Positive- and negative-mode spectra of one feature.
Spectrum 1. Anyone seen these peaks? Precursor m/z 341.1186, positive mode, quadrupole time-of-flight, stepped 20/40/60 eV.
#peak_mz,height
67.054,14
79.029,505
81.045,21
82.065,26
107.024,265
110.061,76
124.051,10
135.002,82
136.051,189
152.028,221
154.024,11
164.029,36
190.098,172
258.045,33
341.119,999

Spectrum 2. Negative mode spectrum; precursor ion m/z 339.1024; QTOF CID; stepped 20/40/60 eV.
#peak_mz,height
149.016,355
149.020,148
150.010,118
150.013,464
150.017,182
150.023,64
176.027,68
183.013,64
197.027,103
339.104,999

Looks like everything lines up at 340.1113 from 341.1186 as [M+H]+; 340.1097 from 339.1024 as [M-H]- neutral.
Question: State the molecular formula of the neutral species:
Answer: C16H16N6OS
Question: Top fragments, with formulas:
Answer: from the [M-H]- precursor, 176.027 C8H6N3S-; 150.013 C6H4N3S-; 149.020 C7H5N2S-
Question: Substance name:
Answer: 1-(pyrazine-2-carbonyl)-N-{thieno[2,3-d]pyrimidin-4-yl}piperidin-4-amine
Question: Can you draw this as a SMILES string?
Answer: O=C(c1cnccn1)N1CCC(Nc2ncnc3sccc23)CC1
